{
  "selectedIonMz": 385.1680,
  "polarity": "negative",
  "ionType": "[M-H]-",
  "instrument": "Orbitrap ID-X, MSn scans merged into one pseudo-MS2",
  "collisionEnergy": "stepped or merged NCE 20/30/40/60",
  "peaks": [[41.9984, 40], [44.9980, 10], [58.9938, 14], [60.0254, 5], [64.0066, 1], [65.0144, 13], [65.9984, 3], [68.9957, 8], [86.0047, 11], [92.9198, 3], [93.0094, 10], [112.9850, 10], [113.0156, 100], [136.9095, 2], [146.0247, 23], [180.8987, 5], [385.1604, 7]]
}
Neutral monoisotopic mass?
386.1754
Give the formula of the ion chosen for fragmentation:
C20H22FN4O3-
Fragment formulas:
146.0247 C8H4NO2-, 113.0156 C4H2FN2O-, 93.0094 C4HN2O-, 65.0144 C3HN2-, 41.9984 CNO-
What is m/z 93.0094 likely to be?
C4HN2O-
Neutral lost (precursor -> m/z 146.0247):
C12H18FN3O
Substructure-indicative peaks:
41.9984 = cyanate
Formula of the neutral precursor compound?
C20H23FN4O3
In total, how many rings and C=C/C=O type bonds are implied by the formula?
11
Groups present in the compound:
methoxy, urea, benzene ring, pyrrolidine, pyrimidine, aryl fluoride
Give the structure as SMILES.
COc1cccc(NC(=O)N2CC3CCCC3(COc3ncc(F)cn3)C2)c1
